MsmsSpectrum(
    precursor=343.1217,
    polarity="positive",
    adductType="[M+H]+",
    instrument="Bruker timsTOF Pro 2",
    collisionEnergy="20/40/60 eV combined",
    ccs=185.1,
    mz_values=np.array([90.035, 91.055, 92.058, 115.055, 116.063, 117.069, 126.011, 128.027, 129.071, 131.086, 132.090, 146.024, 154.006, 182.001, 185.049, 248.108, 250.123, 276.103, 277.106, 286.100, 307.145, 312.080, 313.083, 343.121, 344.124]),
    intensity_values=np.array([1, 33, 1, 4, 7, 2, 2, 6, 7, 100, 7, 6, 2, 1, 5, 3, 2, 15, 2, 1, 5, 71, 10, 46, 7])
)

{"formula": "C19H19ClN2O2", "smiles": "CNC(=O)c1ccc(Cl)c(NC(=O)C2CCCc3ccccc32)c1"}
